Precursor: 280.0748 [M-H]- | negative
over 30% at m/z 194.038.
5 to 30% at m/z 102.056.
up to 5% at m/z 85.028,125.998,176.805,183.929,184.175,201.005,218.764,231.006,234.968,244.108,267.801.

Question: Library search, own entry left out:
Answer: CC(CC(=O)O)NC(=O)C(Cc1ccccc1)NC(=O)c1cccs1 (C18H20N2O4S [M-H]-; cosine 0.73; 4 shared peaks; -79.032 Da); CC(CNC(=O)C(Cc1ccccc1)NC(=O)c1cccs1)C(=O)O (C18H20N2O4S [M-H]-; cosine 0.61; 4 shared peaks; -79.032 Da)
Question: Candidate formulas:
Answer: C14H16ClNO3 (+0.7 ppm), C13H8FN7 (-1.6 ppm), C7H16ClN7OS (-1.7 ppm), C9H16ClF4NO2 (+5.4 ppm), C10H9F2N7O (-5.6 ppm); 31 CHNOPSFCl formulas within 10 ppm
Question: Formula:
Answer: C14H16ClNO3
Question: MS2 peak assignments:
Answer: 194.038 C10H9ClNO-, 102.056 C4H8NO2-, 85.028 C4H5O2-
Question: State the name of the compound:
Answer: 3-{[2-(2-chlorophenyl)cyclopropyl]formamido}-2-methylpropanoic acid
Question: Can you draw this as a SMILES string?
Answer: CC(CNC(=O)C1CC1c1ccccc1Cl)C(=O)O
Question: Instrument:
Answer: Bruker timsTOF Pro 2
Question: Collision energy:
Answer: 40 eV
Question: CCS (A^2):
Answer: 175.7
